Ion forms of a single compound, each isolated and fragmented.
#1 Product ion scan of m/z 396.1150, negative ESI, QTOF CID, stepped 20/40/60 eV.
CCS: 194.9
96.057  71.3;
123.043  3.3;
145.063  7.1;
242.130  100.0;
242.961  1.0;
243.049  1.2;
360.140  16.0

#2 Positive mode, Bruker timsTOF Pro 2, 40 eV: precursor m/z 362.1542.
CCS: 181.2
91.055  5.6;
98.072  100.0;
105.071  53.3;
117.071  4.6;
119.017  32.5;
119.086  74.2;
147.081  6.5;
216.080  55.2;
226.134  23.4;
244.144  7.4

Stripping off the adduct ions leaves 361.1456 from 396.1150 as [M+Cl]-, 361.1469 from 362.1542 as [M+H]+.
FORMULA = C18H23N3O3S
FRAGMENTS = from the [M+Cl]- precursor, 360.140 C18H22N3O3S-, 242.130 C14H16N3O-, 96.057 C4H6N3-
SMILES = Cc1cccc(CCC(=O)Nc2cc(C)nn2C2CCS(=O)(=O)C2)c1
